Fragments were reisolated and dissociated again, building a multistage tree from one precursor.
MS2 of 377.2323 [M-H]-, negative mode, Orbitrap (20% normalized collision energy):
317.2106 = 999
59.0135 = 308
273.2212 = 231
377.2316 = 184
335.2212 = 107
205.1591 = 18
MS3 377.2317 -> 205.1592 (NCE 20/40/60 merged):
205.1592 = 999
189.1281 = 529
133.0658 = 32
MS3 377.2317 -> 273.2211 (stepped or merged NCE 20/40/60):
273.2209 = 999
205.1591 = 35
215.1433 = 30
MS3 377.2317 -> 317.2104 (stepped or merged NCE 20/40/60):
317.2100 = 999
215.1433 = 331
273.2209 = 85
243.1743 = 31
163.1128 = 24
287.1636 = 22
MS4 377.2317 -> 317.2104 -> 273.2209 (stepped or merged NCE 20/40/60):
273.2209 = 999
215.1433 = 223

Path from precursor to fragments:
C22H33O5- -(C8H12O4)-> C14H21O-
C22H33O5- -(C3H4O4)-> C19H29O-
C22H33O5- -(C2H4O2)-> C20H29O3- -(CO2)-> C19H29O-
formula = C22H34O5
smiles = C1(C)(C)CCCC2(C)C(CCC(C)CC(=O)O)=C(C)C(=O)C(OC(C)=O)C12
